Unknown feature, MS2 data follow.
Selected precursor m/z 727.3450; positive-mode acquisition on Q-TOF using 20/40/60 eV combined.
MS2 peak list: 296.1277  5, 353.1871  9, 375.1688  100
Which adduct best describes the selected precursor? [2M+Na]+. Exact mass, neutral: 352.1787. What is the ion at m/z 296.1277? C18H18NO3+. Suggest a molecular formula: C21H24N2O3. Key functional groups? amide, benzene ring. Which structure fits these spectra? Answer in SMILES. c1cc(NC(=O)c2ccc(OCC(C)C)cc2)cc(C(=O)NC2CC2)c1. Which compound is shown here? N-[3-(cyclopropylcarbamoyl)phenyl]-4-(2-methylpropoxy)benzamide.
